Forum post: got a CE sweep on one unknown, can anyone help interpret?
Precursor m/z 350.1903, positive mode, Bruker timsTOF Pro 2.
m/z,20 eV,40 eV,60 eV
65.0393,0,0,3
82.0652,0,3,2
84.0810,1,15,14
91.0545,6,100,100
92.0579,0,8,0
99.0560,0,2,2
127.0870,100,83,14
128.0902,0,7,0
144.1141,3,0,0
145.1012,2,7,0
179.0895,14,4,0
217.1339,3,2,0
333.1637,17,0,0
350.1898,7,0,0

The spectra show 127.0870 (C6H11N2O+) as the strongest signal at low energy, with 91.0545 (C7H7+) taking its place at high energy.
1. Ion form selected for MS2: [M+H]+
2. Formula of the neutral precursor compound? C18H27N3O2S
3. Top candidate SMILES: CC(C)C(SCc1ccccc1)C(=O)NC1CCN(C(N)=O)CC1
